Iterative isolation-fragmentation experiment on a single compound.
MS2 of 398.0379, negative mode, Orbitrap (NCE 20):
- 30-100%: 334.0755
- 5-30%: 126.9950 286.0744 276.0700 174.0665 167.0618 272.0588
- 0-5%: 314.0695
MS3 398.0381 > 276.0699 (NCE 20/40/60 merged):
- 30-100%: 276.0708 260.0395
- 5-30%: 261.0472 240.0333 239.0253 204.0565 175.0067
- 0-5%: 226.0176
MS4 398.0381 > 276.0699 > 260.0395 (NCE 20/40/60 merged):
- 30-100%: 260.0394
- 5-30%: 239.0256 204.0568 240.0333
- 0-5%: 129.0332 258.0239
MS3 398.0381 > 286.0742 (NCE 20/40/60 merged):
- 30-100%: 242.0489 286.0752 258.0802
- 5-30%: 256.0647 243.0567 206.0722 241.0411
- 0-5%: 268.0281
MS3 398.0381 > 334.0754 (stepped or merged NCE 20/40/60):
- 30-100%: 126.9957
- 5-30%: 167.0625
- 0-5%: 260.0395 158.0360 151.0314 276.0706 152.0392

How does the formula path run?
C16H14ClFN3O4S- -(CHFO3S)-> C15H13ClN3O-
C16H14ClFN3O4S- -(O2S)-> C16H14ClFN3O2-
Give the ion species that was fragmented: [M-H]-. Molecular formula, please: C16H15ClFN3O4S. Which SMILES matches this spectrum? CN1c2cc(F)c(NC(=O)COc3ccc(Cl)cc3)cc2N(C)S1(=O)=O.
